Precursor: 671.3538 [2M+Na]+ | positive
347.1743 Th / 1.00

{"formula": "C20H24N2O2", "instrument": "Bruker timsTOF Pro 2", "collision_energy": "40 eV", "ccs": "281.9"}
